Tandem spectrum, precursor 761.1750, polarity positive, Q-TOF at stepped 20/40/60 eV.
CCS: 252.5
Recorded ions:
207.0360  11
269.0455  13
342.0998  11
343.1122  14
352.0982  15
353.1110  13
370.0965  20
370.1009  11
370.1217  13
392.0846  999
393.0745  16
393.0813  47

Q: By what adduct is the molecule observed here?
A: [2M+Na]+
Q: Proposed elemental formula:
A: C16H14F3N3O4
